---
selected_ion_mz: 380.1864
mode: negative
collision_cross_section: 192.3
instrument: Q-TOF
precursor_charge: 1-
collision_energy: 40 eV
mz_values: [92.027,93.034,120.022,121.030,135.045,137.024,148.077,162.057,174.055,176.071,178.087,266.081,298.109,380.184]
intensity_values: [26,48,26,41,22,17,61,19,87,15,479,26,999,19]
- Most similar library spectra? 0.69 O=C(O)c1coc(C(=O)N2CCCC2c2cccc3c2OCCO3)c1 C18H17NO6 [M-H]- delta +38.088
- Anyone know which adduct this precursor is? [M-H]-
- Formula: C23H27NO4
- Assign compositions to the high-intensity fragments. 298.109 C17H16NO4-; 178.087 C10H12NO2-; 174.055 C10H8NO2-
- Groups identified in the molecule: amide, phenol, benzene ring, morpholine
- Identified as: 3-{4-[4-(cyclohexyloxy)benzoyl]morpholin-2-yl}phenol
- SMILES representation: O=C(c1ccc(OC2CCCCC2)cc1)N1CCOC(c2cccc(O)c2)C1
